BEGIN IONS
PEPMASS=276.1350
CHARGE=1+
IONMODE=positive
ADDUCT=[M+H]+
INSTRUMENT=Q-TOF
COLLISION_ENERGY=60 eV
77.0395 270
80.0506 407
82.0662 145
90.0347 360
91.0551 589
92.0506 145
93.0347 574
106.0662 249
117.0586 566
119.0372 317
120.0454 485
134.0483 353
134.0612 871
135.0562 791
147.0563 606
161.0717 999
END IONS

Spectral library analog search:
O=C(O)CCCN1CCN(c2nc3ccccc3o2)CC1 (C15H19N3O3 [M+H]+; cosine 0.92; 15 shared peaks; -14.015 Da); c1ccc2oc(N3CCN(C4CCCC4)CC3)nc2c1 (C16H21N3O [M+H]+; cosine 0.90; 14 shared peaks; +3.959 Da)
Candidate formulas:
C6H19ClFN7O2 (+1.6 ppm), C14H17N3O3 (+2.7 ppm), C12H19F2N3S (+3.4 ppm), C13H22ClNO3 (-4.0 ppm); 17 CHNOPSFCl formulas within 10 ppm
Deduce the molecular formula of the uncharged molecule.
C14H17N3O3
Label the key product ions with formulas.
161.0717 C9H9N2O+; 147.0563 C8H7N2O+; 135.0562 C7H7N2O+; 134.0483 C7H6N2O+; 120.0454 C7H6NO+; 93.0347 C6H5O+; 90.0347 C6H4N+; 80.0506 C5H6N+
Deduced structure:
COC(=O)CN1CCN(c2nc3ccccc3o2)CC1
Known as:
methyl 2-[4-(1,3-benzoxazol-2-yl)piperazin-1-yl]acetate
